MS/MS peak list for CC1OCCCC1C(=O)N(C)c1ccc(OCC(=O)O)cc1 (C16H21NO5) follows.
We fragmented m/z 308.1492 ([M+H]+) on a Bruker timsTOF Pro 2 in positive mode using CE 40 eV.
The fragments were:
Large, >30%: 180.066 [C9H10NO3+]
Medium, 5-30%: 121.053 [C7H7NO+] 122.060 [C7H8NO+] 208.061 [C10H10NO4+] 234.076 [C12H12NO4+]
Small, <5%: 71.049 [C4H7O+] 81.070 [C6H9+] 99.081 [C6H11O+] 134.061 [C8H8NO+] 146.097 [C10H12N+] 161.084 [C10H11NO+] 167.058 [C8H9NO3+] 174.092 [C11H12NO+] 176.071 [C10H10NO2+] 182.078 189.078 193.038 [C9H7NO4+] 202.087 [C12H12NO2+] 208.096 [C11H14NO3+] 290.139 [C16H20NO4+]
CCS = 170.9
